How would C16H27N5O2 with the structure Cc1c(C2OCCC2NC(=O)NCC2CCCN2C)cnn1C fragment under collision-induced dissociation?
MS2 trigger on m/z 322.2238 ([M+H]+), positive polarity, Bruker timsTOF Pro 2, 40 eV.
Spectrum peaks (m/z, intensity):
peak 96.0815 I=6 <C6H10N+>, peak 98.0973 I=66 <C6H12N+>, peak 115.1237 I=4 <C6H15N2+>, peak 141.1034 I=100 <C7H13N2O+>, peak 164.1192 I=5 <C9H14N3+>, peak 182.1299 I=8 <C9H16N3O+>, peak 190.0991 I=4 <C10H12N3O+>, peak 208.1089 I=5 <C10H14N3O2+>.
CCS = 174.8
